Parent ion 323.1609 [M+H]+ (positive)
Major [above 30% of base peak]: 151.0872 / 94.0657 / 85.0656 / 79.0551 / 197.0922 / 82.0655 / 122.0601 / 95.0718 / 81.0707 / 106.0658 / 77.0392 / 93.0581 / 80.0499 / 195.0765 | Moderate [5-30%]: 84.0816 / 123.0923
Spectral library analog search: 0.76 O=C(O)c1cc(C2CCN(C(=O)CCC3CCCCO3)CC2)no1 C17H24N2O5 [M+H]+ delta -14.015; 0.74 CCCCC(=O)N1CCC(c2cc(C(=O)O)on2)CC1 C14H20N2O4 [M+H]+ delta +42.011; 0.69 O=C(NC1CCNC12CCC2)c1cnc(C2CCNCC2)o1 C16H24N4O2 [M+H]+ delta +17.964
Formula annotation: C16H22N2O5
RDBE: 7
Proposed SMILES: O=C(O)c1cc(C2CCN(C(=O)CC3CCCCO3)CC2)no1
Any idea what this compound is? 3-{1-[2-(oxan-2-yl)acetyl]piperidin-4-yl}-1,2-oxazole-5-carboxylic acid
Instrument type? Bruker timsTOF Pro 2
Energy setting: 60 eV
CCS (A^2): 178.8
